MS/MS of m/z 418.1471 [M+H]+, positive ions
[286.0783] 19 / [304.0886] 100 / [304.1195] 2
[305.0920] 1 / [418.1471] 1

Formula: C23H17F2N5O
Precursor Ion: C23H18F2N5O+
Fragments: 286.0783 C15H10F2N3O+
Groups: benzene ring; imidazole; pyrazole; pyrimidine
Smiles: Cc1ccc(-c2cc(C(F)F)n3ncc(C(=O)n4c(C)nc5ccccc54)c3n2)cc1
Instrument: Orbitrap ID-X
Collision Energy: NCE 15%
